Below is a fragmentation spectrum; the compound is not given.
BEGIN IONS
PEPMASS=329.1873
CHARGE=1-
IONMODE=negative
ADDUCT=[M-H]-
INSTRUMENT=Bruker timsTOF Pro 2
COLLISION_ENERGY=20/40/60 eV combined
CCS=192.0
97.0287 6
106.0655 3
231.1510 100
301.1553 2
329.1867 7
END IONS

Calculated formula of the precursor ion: C19H25N2O3-
Annotate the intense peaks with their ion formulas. 231.1510 C14H19N2O-; 97.0287 C5H5O2-
What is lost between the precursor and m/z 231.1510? C5H6O2
Provide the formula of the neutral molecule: C19H26N2O3
SMILES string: Cc1cc(C(=O)N2CCC(C)CC2)ccc1NC(=O)C1(O)CCC1
